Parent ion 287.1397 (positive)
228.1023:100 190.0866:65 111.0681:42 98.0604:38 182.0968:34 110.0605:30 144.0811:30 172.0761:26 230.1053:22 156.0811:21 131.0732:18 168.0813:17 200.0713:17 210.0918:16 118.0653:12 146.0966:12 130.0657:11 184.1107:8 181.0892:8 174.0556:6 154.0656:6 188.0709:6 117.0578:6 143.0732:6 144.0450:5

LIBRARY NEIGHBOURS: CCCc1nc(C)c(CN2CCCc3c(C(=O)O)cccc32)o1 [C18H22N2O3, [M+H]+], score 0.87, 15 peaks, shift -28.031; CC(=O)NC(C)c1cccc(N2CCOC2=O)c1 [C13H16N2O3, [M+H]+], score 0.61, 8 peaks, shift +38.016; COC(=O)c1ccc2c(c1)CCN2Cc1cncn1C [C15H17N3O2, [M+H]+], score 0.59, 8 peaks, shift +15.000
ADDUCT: [M+H]+
NEUTRAL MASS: 286.1317
FORMULA: C16H18N2O3
FRAGMENTS: 230.1053 C13H14N2O2+; 190.0866 C11H12NO2+; 172.0761 C11H10NO+; 156.0811 C11H10N+; 144.0811 C10H10N+; 111.0681 C6H9NO+; 110.0605 C6H8NO+; 98.0604 C5H8NO+
GROUPS: carboxylic acid, aniline nitrogen, benzene ring
SMILES: Cc1nc(C)c(CN2CCCc3c(C(=O)O)cccc32)o1
INSTRUMENT: Bruker timsTOF Pro 2
COLLISION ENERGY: 40 eV
CCS: 170.7
